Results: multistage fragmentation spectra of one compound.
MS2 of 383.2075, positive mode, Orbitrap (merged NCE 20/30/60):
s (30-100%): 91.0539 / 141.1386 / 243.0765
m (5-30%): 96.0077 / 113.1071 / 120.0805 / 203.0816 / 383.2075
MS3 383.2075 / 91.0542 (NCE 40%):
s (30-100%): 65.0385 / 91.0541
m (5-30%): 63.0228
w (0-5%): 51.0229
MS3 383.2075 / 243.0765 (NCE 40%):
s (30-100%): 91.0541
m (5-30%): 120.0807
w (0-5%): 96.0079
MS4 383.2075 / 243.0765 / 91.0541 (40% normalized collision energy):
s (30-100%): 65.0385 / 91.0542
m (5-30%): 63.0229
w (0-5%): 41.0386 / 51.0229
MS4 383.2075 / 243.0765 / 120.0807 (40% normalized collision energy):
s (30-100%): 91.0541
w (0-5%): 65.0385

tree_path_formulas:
C21H27N4O3+, minus C14H20N4O3 gives C7H7+
C21H27N4O3+, minus C8H16N2 gives C13H11N2O3+, minus C6H4N2O3 gives C7H7+
C21H27N4O3+, minus C8H16N2 gives C13H11N2O3+, minus C5HNO3 gives C8H10N+
adduct: [M+H]+
formula: C21H26N4O3
smiles: O=C(Cn1c(=O)ccn(Cc2ccccc2)c1=O)N1CCC(N2CCCC2)C1
